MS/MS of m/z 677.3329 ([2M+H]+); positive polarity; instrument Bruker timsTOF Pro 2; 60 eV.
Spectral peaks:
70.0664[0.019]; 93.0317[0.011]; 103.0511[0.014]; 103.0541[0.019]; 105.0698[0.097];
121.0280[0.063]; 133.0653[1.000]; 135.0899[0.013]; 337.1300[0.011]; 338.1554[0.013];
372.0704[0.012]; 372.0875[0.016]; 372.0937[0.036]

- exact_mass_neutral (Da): 338.1630
- Deduce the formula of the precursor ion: C40H45N4O6+
- Fragmentation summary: 133.0653 C9H9O+; 121.0280 C7H5O2+; 105.0698 C8H9+
- What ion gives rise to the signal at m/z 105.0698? C8H9+
- Suggest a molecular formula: C20H22N2O3
- What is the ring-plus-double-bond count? 11
- Moieties: amide; phenol; benzene ring; piperazine
- Give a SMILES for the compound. Cc1cccc(C(=O)N2CCN(C(=O)c3cccc(O)c3)CC2)c1C
